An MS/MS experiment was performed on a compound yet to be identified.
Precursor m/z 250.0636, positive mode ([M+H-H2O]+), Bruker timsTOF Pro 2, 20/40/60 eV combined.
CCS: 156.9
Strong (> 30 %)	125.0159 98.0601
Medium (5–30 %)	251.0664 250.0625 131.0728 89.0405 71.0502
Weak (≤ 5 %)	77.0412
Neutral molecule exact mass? 267.0662
Which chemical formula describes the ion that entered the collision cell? C13H13ClNO2+
Exercise: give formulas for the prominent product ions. 125.0159 C7H6Cl+; 98.0601 C5H8NO+; 89.0405 C7H5+
What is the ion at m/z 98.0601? C5H8NO+
What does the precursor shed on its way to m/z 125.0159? C6H7NO2
Identify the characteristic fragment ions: 125.0159 = chlorobenzyl
Suggest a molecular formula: C13H14ClNO3
Unsaturation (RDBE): 7
Substructure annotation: carboxylic acid; amide; benzene ring; aryl chloride
Connectivity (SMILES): O=C(Cc1cccc(Cl)c1)NC1CC(C(=O)O)C1
Chemical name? (1s,3s)-3-[2-(3-chlorophenyl)acetamido]cyclobutane-1-carboxylic acid
